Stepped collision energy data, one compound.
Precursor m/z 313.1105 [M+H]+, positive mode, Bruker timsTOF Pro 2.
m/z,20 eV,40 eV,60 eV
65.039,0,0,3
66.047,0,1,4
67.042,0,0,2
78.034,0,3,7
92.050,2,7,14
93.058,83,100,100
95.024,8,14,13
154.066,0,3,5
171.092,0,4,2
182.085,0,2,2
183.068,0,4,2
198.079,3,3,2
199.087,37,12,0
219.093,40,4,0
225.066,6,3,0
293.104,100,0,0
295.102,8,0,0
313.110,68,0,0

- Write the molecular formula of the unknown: C16H13FN4O2
- Suggested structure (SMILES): n1ccccc1COc1ccc(NC(=O)c2cc[nH]n2)cc1F
